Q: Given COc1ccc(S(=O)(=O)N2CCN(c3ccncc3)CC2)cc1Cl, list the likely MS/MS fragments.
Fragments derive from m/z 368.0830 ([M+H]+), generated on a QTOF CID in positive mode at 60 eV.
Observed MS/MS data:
# major (above 30% of base peak)
121.076 [C7H9N2+]	108.068 [C6H8N2+]	107.061 [C6H7N2+]
# moderate (5-30%)
162.103 [C9H12N3+]	135.092 [C8H11N2+]	134.072 [C7H8N3+]	94.063	93.058	79.041 [C5H5N+]
# minor (below 5%)
119.061 [C7H7N2+]	106.065 [C7H8N+]
CCS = 188.1
